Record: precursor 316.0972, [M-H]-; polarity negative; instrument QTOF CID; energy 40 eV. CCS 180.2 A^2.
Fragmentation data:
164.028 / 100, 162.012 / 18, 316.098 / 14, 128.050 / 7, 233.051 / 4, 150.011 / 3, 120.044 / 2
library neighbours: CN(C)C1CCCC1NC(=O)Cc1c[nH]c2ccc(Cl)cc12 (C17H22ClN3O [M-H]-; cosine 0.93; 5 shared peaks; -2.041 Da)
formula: C15H16ClN5O
name: 2-(6-chloro-1H-indol-3-yl)-N-[1-(4-methyl-4H-1,2,4-triazol-3-yl)ethyl]acetamide
smiles: CC(NC(=O)Cc1c[nH]c2cc(Cl)ccc12)c1nncn1C
